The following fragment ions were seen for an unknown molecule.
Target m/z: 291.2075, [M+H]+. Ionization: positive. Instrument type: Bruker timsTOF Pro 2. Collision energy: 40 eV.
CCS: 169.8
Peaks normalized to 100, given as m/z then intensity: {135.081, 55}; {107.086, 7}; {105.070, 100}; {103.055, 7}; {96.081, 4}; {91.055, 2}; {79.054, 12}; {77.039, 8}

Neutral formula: C17H26N2O2. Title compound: N-({1-[(3-methoxy-2-methylphenyl)methyl]piperidin-4-yl}methyl)acetamide. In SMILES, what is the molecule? COc1cccc(CN2CCC(CNC(C)=O)CC2)c1C.
